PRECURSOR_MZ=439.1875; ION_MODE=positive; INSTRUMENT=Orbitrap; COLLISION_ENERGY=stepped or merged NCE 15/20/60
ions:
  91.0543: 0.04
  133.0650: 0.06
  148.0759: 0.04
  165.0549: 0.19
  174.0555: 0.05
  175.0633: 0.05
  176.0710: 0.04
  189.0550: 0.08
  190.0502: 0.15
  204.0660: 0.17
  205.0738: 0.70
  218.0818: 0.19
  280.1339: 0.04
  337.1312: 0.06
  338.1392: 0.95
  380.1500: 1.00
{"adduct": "[M+H]+", "neutral_mass": "438.1791", "precursor_ion": "C24H27N2O6+", "formula": "C24H26N2O6", "class": "Organoheterocyclic compounds / Benzodioxoles", "groups": "amide, ketone, methoxy, benzene ring", "smiles": "COc1cc(CC(=CNC(C)=O)N(CC(=O)Cc2ccccc2)C(C)=O)cc2c1OCO2", "name": "Brasiliamide A"}
